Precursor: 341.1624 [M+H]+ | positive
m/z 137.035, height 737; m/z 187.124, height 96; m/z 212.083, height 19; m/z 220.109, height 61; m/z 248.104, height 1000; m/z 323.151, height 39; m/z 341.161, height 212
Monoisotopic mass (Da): 340.1535. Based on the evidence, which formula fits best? C18H20N4O3. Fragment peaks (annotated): 248.104 C12H14N3O3+, 187.124 C12H15N2+, 137.035 C6H5N2O2+. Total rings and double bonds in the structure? 11. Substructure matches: amide, benzene ring, piperidine. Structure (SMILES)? Cn1nc(C(=O)N2CCCC(C(=O)Nc3ccccc3)C2)ccc1=O. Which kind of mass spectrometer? Bruker timsTOF Pro 2. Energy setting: 20 eV.
